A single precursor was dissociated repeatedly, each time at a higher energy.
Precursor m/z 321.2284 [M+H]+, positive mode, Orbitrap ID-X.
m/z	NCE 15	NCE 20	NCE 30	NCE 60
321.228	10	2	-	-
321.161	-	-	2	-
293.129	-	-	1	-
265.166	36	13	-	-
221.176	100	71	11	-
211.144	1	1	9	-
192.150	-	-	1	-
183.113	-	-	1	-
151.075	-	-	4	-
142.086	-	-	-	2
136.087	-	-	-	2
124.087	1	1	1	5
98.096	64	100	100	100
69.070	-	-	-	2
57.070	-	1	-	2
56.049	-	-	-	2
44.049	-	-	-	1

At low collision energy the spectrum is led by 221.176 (C12H21N4+); at high energy, 98.096 (C6H12N+) takes over.
What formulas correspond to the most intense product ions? 265.166 C13H21N4O2+; 221.176 C12H21N4+; 98.096 C6H12N+
Formula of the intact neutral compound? C17H28N4O2
Annotation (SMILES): Cc1cnc(N(C)CC2CCN(C(=O)OC(C)(C)C)CC2)nc1
